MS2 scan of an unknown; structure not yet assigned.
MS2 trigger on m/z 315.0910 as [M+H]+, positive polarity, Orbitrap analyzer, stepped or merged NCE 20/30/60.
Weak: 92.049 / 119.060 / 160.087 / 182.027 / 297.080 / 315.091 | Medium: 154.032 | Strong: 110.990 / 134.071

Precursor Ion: C15H15N4O2S+
Fragments: 182.027 C8H8NO2S+; 160.087 C9H10N3+; 154.032 C7H8NOS+; 134.071 C7H8N3+; 110.990 C5H3OS+
Formula: C15H14N4O2S
Rdbe: 11
Groups: amide, benzene ring, thiophene, imidazole
Smiles: CC(NC(=O)c1ccsc1)C(=O)Nc1nc2ccccc2[nH]1
Name: N-(1H-1,3-BENZODIAZOL-2-YL)-2-[(THIOPHEN-3-YL)FORMAMIDO]PROPANAMIDE
